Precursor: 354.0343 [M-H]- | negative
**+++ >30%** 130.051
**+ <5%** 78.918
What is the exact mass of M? 355.0419. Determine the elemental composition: C15H18BrNO4. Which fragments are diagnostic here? 78.918 = bromide. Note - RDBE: 7. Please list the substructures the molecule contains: carboxylic acid; amide; benzene ring; morpholine; aryl bromide. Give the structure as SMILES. Cc1cc(CCC(=O)N2CCOC(C(=O)O)C2)ccc1Br. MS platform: Bruker timsTOF Pro 2. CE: 40 eV. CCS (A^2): 173.7.
